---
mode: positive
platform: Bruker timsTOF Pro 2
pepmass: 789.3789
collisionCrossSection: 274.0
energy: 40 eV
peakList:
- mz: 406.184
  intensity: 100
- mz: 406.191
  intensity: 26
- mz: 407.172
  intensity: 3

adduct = [2M+Na]+
formula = C20H25N5O3
precursor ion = C40H50N10NaO6+
